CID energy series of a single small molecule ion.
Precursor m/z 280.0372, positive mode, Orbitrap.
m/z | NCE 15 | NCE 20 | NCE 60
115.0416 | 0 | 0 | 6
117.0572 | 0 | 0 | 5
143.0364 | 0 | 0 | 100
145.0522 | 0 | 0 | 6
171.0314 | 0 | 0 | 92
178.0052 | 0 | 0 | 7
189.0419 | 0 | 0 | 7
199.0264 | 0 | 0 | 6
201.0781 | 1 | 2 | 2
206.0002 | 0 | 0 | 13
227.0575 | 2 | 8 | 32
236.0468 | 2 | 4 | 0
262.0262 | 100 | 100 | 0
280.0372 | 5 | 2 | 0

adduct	[M+H]+
fragments	262.0262 C13H9ClNO3+; 227.0575 C13H9NO3+; 206.0002 C10H5ClNO2+; 171.0314 C10H5NO2+
formula	C13H10ClNO4
smiles	O=C(O)c1c[nH]cc1-c1cc(Cl)c2c(c1)OCCO2
